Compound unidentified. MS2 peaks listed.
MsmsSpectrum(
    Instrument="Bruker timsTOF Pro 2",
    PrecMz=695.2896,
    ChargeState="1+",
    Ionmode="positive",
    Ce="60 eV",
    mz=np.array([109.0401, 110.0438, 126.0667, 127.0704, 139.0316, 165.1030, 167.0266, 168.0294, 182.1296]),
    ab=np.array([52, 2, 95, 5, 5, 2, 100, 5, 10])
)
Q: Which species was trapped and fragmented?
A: [2M+H]+
Q: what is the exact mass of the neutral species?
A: 347.1401
Q: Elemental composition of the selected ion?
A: C36H45Cl2N6O4+
Q: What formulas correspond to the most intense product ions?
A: 182.1296 C9H16N3O+, 167.0266 C9H8ClO+, 139.0316 C8H8Cl+, 126.0667 C5H8N3O+, 109.0401 C5H5N2O+
Q: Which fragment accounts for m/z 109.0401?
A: C5H5N2O+
Q: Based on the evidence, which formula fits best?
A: C18H22ClN3O2
Q: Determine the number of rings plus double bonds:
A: 9
Q: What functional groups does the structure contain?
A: amide; benzene ring; pyrazole; aryl chloride
Q: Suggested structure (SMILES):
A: C1(NC(=O)c2cc(C)n(C(C)(C)C)n2)CCOc2c(Cl)cccc21
